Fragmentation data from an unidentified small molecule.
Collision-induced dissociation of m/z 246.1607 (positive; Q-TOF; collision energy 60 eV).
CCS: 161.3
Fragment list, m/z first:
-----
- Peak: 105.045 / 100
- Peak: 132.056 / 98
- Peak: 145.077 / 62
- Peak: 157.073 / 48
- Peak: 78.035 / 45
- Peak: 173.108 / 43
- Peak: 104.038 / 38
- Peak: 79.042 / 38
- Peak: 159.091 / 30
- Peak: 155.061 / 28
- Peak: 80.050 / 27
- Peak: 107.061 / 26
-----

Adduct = [M+H]+
Neutral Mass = 245.1528
Fragments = 173.108 C11H13N2+, 145.077 C9H9N2+, 132.056 C7H6N3+, 105.045 C6H5N2+, 78.035 C5H4N+
Formula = C14H19N3O
Groups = alcohol, aniline nitrogen, nitrile, pyridine, pyrrolidine
Smiles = CC(C)C1(CO)CCN(c2cnccc2C#N)C1
Name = 3-[3-(hydroxymethyl)-3-(propan-2-yl)pyrrolidin-1-yl]pyridine-4-carbonitrile
